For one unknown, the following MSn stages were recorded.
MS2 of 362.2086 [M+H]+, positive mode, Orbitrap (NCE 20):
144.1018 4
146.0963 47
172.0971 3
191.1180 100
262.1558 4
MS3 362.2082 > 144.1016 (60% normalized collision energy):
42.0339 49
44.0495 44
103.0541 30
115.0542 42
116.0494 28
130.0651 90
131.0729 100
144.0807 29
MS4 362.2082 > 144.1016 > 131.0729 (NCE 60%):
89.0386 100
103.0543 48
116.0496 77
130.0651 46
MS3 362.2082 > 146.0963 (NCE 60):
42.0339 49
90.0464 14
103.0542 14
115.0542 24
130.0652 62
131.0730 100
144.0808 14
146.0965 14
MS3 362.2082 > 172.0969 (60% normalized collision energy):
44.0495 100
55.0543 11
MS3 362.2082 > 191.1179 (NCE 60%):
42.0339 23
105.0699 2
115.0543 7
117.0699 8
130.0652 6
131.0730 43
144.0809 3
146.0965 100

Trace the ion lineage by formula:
C19H28N3O4+ -(C12H14N2O2)-> C7H14NO2+
C19H28N3O4+ -(C9H16N2O4)-> C10H12N+
C19H28N3O4+ -(C11H14N2O)-> C8H14NO3+
C19H28N3O4+ -(C8H13NO3)-> C11H15N2O+
Write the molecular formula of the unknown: C19H27N3O4
Q: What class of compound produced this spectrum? Carboxylic acids and derivatives / Amino acids, peptides, and analogues
Which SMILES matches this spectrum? CC(NC(=O)C(O)C(C)C)C(=O)NC1C(=O)N(C)CCc2ccccc21
Record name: Semagacestat
